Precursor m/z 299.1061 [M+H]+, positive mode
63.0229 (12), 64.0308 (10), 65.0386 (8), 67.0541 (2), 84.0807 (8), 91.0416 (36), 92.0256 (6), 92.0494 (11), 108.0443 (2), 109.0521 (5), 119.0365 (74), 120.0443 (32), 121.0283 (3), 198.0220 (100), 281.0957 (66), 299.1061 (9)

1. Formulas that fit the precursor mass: C13H18N2O4S (+0.3 ppm), C16H15ClN4 (+1.0 ppm), C11H20F2N2OS2 (+1.0 ppm), C16H14F4O (+2.5 ppm), C10H16F2N2O6 (+4.0 ppm); 20 CHNOPSFCl formulas within 5 ppm
2. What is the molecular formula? C13H18N2O4S
3. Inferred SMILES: CS(=O)(=O)Nc1ccc(C(=O)NCC2(O)CCC2)cc1
4. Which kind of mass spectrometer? Orbitrap ID-X, MSn scans merged into one pseudo-MS2
5. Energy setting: NCE 15/20/40/60 merged
